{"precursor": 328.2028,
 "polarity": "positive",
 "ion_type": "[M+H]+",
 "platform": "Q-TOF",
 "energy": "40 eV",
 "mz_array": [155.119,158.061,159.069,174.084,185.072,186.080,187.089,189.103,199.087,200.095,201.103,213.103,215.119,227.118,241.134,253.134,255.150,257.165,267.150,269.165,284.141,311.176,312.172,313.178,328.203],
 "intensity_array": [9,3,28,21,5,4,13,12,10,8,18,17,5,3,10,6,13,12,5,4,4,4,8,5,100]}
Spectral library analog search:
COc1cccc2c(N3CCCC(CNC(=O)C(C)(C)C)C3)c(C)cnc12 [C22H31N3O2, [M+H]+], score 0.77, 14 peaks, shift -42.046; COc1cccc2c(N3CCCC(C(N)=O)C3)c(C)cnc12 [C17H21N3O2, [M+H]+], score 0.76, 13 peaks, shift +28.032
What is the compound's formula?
C19H25N3O2
Major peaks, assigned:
255.150 C16H19N2O+, 213.103 C13H13N2O+, 201.103 C12H13N2O+, 187.089 C11H11N2O+, 159.069 C10H9NO+
Connectivity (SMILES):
COc1cccc2c(N3CCCC(CCC(N)=O)C3)c(C)cnc12
